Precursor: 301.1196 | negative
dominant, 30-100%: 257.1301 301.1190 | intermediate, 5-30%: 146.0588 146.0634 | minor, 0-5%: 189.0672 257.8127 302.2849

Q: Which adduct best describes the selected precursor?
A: [M-H]-
Q: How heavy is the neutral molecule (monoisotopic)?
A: 302.1267
Q: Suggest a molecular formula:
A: C16H18N2O4
Q: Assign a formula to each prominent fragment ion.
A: 257.1301 C15H17N2O2-, 146.0634 C9H8NO-
Q: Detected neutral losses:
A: CO2 (carbon dioxide) to 257.1301
Q: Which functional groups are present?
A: carboxylic acid; amide; lactam; benzene ring; piperidine
Q: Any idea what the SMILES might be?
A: O=C1CCc2cc(C(=O)N3CCCC(C(=O)O)C3)ccc2N1
Q: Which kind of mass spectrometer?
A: Bruker timsTOF Pro 2
Q: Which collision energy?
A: stepped 20/40/60 eV
Q: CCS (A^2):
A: 182.3
